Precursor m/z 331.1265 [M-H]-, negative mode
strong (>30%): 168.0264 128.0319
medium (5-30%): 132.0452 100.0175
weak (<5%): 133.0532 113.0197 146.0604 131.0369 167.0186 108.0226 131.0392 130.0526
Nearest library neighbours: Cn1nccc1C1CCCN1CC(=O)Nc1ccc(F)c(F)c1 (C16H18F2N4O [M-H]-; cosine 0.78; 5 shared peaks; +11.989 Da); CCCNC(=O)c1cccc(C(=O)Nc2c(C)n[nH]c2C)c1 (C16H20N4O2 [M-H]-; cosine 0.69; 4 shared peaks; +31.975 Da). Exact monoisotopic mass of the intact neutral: 332.1336. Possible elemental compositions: C18H18F2N2O2 (+0.4 ppm), C8H19F3N8OS (-5.1 ppm), C24H16N2 (+7.3 ppm), C14H14F2N8 (+8.5 ppm); 62 CHNOPSFCl formulas within 10 ppm. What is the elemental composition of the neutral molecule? C18H18F2N2O2. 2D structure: C1CCc2cccc(OC)c2N1CC(=O)Nc1cc(F)cc(F)c1. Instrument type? Bruker timsTOF Pro 2. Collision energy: 60 eV. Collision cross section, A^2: 177.8.
